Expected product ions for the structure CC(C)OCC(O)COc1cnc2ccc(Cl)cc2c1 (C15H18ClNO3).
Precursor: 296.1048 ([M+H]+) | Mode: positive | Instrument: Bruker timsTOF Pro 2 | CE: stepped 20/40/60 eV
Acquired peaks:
89.0393; 0.03
116.0499; 0.03 <C8H6N+>
117.0578; 0.18 <C8H7N+>
144.0449; 0.06 <C9H6NO+>
145.0527; 0.08 <C9H7NO+>
162.0113; 0.03 <C9H5ClN+>
180.0218; 1.00 <C9H7ClNO+>
236.0480; 0.02 <C12H11ClNO2+>
254.0584; 0.07 <C12H13ClNO3+>
296.1058; 0.58 <C15H19ClNO3+>
